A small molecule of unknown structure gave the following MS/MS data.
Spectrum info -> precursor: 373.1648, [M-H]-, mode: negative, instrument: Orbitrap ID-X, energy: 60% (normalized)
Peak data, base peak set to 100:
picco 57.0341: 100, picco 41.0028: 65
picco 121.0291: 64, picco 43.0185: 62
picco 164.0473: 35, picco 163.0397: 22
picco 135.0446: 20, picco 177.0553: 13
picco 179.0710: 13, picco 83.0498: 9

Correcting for [M-H]-, the parent compound comes out at 373.1648 + 1.0073 = 374.1721 Da.
5 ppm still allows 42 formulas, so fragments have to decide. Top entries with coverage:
C16H27ClN4O4 0.0 ppm, 100%
C15H27N4O5P +0.5 ppm, 100%
C21H26O6 -2.3 ppm, 100%
C19H25F3O4 +4.2 ppm, 100%
Fragment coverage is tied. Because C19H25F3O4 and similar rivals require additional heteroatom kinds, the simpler C21H26O6 is chosen (-2.3 ppm; RDBE 9).
Interpreting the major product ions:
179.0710 C10H11O3-, loss of C11H14O3
177.0553 C10H9O3-, loss of C11H16O3
164.0473 C9H8O3-, loss of C12H17O3
163.0397 C9H7O3-, loss of C12H18O3
135.0446 C8H7O2-, loss of C13H18O4
121.0291 C7H5O2-, loss of C14H20O4
57.0341 C3H5O-, loss of C18H20O5
43.0185 C2H3O-, loss of C19H22O5
41.0028 C2HO-, loss of C19H24O5
The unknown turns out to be (5S)-5-hydroxy-1,7-bis(4-hydroxy-3-methoxyphenyl)heptan-3-one; its formula is C21H26O6 and its SMILES is COc1cc(CCC(=O)CC(O)CCc2ccc(O)c(OC)c2)ccc1O.
Metabolite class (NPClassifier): Shikimates and Phenylpropanoids > Diarylheptanoids
Producer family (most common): Zingiberaceae
